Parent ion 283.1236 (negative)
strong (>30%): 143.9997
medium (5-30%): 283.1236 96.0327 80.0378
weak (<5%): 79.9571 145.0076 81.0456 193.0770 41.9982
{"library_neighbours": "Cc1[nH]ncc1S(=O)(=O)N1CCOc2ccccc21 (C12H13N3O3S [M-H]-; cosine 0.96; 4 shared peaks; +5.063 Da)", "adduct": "[M-H]-", "formula": "C12H20N4O2S", "fragments": "143.9997 C4H4N2O2S-; 80.0378 C4H4N2-", "smiles": "Cc1[nH]ncc1S(=O)(=O)N1CC2CCCC(N)C2C1", "instrument": "Orbitrap ID-X", "collision_energy": "NCE 45"}
